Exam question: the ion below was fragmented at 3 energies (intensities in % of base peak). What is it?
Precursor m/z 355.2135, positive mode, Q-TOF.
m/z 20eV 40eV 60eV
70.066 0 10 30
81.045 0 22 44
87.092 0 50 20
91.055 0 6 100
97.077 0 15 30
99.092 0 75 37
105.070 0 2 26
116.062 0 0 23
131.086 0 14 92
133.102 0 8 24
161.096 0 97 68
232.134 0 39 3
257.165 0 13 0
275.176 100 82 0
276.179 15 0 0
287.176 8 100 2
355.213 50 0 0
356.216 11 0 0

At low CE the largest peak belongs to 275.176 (C16H23N2O2+); by high CE, 91.055 (C7H7+) is largest.
Which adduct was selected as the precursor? [M+H]+
Which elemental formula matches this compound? C20H26N4O2
Assigned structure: O=C(COc1ccc2c(c1)CCCC2)N1CCN(Cc2ncc[nH]2)CC1
